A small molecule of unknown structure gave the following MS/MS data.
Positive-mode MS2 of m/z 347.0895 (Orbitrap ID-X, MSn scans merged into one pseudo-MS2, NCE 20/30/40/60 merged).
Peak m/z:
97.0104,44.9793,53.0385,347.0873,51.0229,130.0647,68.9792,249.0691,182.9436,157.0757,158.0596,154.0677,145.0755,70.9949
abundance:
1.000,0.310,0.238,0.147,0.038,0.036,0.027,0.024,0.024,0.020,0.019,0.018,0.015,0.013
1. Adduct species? [M+H]+
2. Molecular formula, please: C16H15ClN4O3
3. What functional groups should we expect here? amide; benzene ring; pyrimidine; aryl chloride
4. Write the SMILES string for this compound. Cc1ccc(NC(=O)Cn2c(C)nc3onc(C)c3c2=O)c(Cl)c1
5. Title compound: N-(2-CHLORO-4-METHYLPHENYL)-2-{3,6-DIMETHYL-4-OXO-4H,5H-[1,2]OXAZOLO[5,4-D]PYRIMIDIN-5-YL}ACETAMIDE
